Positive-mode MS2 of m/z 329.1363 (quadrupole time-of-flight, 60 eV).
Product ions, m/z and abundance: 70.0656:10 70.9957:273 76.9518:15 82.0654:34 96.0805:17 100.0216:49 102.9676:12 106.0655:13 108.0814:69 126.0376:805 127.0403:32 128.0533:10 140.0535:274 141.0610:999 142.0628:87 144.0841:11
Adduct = [M+H]+
Neutral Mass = 328.1279
Formula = C15H24N2O2S2
Smiles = CC(C)c1nc(CS(=O)C(C)C(=O)NC2CCCC2)cs1
